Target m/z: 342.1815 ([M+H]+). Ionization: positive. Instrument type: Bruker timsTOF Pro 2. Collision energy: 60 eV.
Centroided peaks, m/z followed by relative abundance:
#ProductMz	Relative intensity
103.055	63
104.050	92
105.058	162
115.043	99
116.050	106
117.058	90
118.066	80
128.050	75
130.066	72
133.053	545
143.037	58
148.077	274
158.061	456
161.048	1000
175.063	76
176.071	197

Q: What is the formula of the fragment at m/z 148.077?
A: C9H10NO+
Q: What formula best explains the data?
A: C19H23N3O3
Q: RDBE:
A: 10
Q: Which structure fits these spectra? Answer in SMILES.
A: COc1cccc2c1N(C(=O)c1ccc(=O)n(C)n1)C(C)(C)CC2C
Q: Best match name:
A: 6-(8-methoxy-2,2,4-trimethyl-1,2,3,4-tetrahydroquinoline-1-carbonyl)-2-methyl-2,3-dihydropyridazin-3-one
